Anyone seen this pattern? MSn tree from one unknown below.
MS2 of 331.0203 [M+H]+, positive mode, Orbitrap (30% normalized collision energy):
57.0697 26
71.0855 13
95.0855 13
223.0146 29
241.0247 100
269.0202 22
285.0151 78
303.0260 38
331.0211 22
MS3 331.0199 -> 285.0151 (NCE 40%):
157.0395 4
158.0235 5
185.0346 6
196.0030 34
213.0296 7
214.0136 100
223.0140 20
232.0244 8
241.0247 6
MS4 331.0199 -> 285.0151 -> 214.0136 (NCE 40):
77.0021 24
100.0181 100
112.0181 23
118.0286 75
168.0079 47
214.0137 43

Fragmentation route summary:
C14H7N2O8+ -(CH2O2)-> C13H5N2O6+ -(C2HNO2)-> C11H4NO4+
Candidate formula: C14H6N2O8. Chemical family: Organoheterocyclic compounds > Quinolines and derivatives > Pyrroloquinolines. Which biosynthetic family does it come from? Alkaloids > Nicotinic acid alkaloids > Pyridine alkaloids. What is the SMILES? O=C(O)c1cc(C(=O)O)c2c(n1)C(=O)C(=O)c1cc(C(=O)O)[nH]c1-2. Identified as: pyrroloquinoline quinone. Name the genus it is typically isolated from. Theonella.
